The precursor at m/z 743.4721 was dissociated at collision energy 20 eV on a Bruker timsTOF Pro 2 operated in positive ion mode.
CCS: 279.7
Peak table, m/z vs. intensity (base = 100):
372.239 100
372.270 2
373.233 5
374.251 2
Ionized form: [2M+H]+
Assigned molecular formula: C20H29N5O2
